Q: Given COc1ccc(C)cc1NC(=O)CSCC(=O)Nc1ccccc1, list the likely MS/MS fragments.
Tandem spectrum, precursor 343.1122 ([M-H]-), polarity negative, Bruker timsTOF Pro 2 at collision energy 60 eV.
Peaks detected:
BIG PEAKS (> 30 %) at m/z 92.051; 121.053; 131.037; 148.040.
MID-SIZE PEAKS (5–30 %) at m/z 160.040; 159.033; 136.023; 174.055; 144.045; 71.968.
SMALL PEAKS (≤ 5 %) at m/z 145.053; 146.061.
CCS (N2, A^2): 182.1
